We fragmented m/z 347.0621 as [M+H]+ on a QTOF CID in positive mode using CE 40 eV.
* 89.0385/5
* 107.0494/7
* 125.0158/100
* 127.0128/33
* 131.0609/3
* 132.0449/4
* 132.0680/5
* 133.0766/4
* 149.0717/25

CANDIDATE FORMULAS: C17H15ClN2O2S (+1.6 ppm), C8H16F5N2O3PS (+2.5 ppm), C9H19ClN4O4S2 (+3.5 ppm), C12H15FN4O3S2 (-6.2 ppm), C19H13ClF2O2 (-6.9 ppm); 121 CHNOPSFCl formulas within 10 ppm
FORMULA: C17H15ClN2O2S
FRAGMENTS: 132.0680 C8H8N2+, 125.0158 C7H6Cl+, 89.0385 C7H5+
NAME: 5-{[(3-chlorophenyl)methanesulfinyl]methyl}-3-(2-methylphenyl)-1,2,4-oxadiazole
SMILES: Cc1ccccc1-c1noc(CS(=O)Cc2cccc(Cl)c2)n1
